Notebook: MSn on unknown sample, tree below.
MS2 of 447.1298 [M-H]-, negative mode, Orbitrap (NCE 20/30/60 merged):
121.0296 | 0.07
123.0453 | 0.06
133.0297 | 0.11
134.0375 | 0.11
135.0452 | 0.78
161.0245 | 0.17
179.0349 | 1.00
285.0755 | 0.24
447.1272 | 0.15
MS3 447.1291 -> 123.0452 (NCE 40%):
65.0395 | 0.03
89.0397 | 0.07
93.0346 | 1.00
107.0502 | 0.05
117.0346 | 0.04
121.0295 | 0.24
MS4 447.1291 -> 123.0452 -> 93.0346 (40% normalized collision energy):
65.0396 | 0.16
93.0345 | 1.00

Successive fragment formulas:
C22H23O10- -(C15H16O8)-> C7H7O2- -(CH2O)-> C6H5O-
Formula: C22H24O10
Np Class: Shikimates and Phenylpropanoids > Phenylpropanoids (C6-C3)
Name: populoside
Smiles: O=C(C=Cc1ccc(O)c(O)c1)OCc1ccccc1OC1OC(CO)C(O)C(O)C1O
